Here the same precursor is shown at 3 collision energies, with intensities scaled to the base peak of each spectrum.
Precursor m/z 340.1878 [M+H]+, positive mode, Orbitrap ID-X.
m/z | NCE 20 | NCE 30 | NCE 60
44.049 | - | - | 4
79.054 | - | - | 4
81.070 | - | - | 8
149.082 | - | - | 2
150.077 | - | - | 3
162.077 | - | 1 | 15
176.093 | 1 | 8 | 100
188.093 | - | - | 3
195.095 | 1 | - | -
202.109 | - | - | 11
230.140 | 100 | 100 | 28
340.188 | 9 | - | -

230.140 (C12H16N5+) rules the low-energy spectrum, and 176.093 (C8H10N5+) rules the high-energy one.
Top-ranked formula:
C17H21N7O
Annotation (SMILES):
Cc1cnc(OCC2CCCN(c3ncnc4c3cnn4C)C2)nc1
